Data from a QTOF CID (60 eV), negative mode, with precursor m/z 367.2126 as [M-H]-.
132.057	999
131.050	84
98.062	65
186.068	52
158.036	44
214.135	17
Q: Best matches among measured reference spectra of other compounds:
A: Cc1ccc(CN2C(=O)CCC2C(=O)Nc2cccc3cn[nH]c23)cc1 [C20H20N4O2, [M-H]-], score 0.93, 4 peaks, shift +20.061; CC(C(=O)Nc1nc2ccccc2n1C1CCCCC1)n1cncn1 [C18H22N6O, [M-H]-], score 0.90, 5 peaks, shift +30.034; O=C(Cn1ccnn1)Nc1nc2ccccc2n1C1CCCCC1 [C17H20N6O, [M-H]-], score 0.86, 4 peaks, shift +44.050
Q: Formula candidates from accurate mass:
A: C14H33N4O5P (+2.8 ppm), C21H28N4O2 (-3.7 ppm), C11H29ClN10O2 (+9.6 ppm); 39 CHNOPSFCl formulas within 10 ppm
Q: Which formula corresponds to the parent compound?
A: C21H28N4O2
Q: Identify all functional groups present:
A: amide; benzene ring; imidazole
Q: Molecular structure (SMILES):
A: CC1CC1C(=O)NCCC(=O)Nc1nc2ccccc2n1C1CCCCC1
